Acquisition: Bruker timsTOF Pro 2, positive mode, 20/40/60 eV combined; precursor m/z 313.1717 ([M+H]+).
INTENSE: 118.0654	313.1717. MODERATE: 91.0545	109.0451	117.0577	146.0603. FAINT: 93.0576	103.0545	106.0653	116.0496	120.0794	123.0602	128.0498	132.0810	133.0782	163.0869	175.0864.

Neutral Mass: 312.1638
Formula: C19H21FN2O
Smiles: C1(c2cccnc2)CC1C(=O)NCC(C)(C)c1cccc(F)c1
